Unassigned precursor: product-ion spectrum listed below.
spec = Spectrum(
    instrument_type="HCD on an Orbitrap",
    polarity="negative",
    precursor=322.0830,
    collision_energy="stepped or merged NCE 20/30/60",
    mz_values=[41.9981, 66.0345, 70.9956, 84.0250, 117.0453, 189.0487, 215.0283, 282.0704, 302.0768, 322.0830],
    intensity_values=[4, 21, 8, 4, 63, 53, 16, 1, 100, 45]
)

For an [M-H]- ion, the uncharged species has mass 322.0830 + 1.0073 = 323.0903 Da.
We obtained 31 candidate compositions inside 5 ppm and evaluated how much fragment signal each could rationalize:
C15H15F2N3OS -0.4 ppm, 100%
C12H13F4N3O3 +3.0 ppm, 100%
C12H16F3N3O2S -3.9 ppm, 94%
Coverage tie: C15H15F2N3OS and C12H13F4N3O3. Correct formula C15H15F2N3OS, mass error -0.4 ppm, RDBE 9.
Breaking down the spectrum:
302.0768 C15H13FN3OS-, loss of hydrogen fluoride (FH)
215.0283 C11H7N2OS-, loss of C4H7F2N
189.0487 C10H9N2S-, loss of C5H5F2NO
117.0453 C7H5N2-, loss of C8H9F2NOS
66.0345 C4H4N-, loss of C11H10F2N2OS
Each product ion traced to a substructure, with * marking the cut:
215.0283 *C(=O)Nc1ccc(-c2nc(C)cs2)cc1
189.0487 *Nc1ccc(-c2nc(C)cs2)cc1
With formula C15H15F2N3OS, the structure that explains the spectrum is Cc1csc(-c2ccc(NC(=O)N3CCC(F)(F)C3)cc2)n1.
